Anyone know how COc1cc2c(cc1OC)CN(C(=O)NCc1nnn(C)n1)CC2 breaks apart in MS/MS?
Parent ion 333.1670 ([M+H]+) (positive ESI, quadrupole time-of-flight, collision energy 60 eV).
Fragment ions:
INTENSE, above 30% of base peak: 130.0660	134.0651	144.0450	146.0627	158.0609	162.0567	174.0558	176.0714	190.0510
MODERATE, 5-30%: 91.0553	103.0550	116.0504	118.0660	131.0498	145.0551	159.0681	160.0764	189.0791	204.0664	205.0732
